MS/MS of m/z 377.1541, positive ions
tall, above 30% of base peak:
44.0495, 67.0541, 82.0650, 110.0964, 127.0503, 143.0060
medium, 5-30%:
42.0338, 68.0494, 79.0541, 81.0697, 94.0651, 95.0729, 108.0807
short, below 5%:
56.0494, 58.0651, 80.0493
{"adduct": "[M+H]+", "formula": "C19H22ClFN4O", "precursor_ion": "C19H23ClFN4O+", "fragments": "143.0060 C7H5ClF+; 110.0964 C7H12N+; 82.0650 C5H8N+; 67.0541 C5H7+; 44.0495 C2H6N+", "smiles": "CN1CC2C(C1)C2CN(Cc1ccc(F)c(Cl)c1)C(=O)c1cn(C)cn1", "instrument": "Orbitrap ID-X", "collision_energy": "NCE 60%"}
